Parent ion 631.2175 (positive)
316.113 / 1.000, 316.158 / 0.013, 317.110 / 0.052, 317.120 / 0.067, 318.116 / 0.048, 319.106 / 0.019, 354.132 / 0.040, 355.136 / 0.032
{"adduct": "[2M+H]+", "formula": "C16H17N3O2S", "instrument": "Bruker timsTOF Pro 2", "collision_energy": "20 eV", "ccs": "235.8"}
